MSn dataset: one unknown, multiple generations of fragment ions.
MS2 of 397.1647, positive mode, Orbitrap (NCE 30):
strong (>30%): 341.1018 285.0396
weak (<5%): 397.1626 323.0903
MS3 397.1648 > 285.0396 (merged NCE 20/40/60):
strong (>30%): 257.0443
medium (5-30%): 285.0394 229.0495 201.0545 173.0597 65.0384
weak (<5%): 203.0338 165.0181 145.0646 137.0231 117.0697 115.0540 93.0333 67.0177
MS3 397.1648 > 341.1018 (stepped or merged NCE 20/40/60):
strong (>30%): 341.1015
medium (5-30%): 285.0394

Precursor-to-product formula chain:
C23H25O6+ -(C8H16)-> C15H9O6+
C23H25O6+ -(C4H8)-> C19H17O6+
adduct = [M+H-H2O]+
formula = C23H26O7
class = Benzopyrans
np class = Shikimates and Phenylpropanoids > Xanthones
smiles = CC(C)=CCc1c(O)cc2oc3cc(O)c(O)c(CCC(C)(C)O)c3c(=O)c2c1O
name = Garcinone C
